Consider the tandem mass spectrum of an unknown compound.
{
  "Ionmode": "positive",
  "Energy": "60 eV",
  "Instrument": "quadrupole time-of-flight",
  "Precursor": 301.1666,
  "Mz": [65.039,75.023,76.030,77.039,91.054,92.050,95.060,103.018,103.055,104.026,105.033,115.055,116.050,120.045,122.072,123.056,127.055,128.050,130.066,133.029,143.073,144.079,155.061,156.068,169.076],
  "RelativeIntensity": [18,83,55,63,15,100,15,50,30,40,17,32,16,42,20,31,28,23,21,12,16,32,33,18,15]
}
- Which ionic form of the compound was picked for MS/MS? [M+H]+
- MolecularFormula: C16H20N4O2
- Suggested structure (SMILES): Cc1n[nH]c(C)c1NC(=O)c1cccc(C(=O)NCCC)c1
